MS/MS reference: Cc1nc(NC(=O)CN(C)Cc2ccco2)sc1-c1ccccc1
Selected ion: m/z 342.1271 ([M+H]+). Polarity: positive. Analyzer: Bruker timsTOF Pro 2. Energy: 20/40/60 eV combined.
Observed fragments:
81.034:100 (C5H5O+)
110.060:2 (C6H8NO+)
124.076:26 (C7H10NO+)
152.071:8 (C8H10NO2+)
191.064:19 (C10H11N2S+)
203.064:5 (C11H11N2S+)
217.044:3 (C11H9N2OS+)
231.058:2 (C12H11N2OS+)
260.085:4 (C13H14N3OS+)
261.093:5
262.101:2 (C13H16N3OS+)
271.090:4
274.101:2 (C14H16N3OS+)
342.128:22 (C18H20N3O2S+)
